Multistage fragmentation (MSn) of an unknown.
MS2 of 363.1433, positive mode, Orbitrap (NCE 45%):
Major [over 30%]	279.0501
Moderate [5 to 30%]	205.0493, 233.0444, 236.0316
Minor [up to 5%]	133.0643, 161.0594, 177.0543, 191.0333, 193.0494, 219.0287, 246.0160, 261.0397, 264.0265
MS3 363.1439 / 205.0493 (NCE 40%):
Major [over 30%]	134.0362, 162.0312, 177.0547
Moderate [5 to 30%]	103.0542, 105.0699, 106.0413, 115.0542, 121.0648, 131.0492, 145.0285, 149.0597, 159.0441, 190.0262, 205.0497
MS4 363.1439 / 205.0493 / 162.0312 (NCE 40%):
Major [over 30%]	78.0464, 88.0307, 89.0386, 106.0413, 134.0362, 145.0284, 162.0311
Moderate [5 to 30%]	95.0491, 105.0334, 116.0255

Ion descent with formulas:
C19H23O7+, minus C8H14O3 gives C11H9O4+, minus C2H3O gives C9H6O3+
adduct: [M+H]+
formula: C19H22O7
name: CU-CPT22
smiles: CCCCCCOC(=O)c1cc(=O)c(O)c2c(O)c(O)c(OC)cc2c1
